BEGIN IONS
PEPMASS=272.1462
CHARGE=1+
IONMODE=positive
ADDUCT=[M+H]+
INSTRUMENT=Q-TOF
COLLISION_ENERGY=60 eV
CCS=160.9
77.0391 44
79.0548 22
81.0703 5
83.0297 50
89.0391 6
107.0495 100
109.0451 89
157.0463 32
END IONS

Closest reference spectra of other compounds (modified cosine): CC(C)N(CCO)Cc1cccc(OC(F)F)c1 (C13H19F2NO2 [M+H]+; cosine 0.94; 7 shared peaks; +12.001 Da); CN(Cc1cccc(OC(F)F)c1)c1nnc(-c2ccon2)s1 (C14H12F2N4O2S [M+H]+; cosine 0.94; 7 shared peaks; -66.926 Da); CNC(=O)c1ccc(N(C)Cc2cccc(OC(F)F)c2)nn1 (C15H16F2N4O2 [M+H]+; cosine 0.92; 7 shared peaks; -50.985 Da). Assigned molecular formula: C14H19F2NO2. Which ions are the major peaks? 157.0463 C8H7F2O+; 109.0451 C7H6F+; 107.0495 C7H7O+; 89.0391 C7H5+; 81.0703 C6H9+; 79.0548 C6H7+; 77.0391 C6H5+. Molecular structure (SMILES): OCC1CCC(NCc2cccc(OC(F)F)c2)C1.
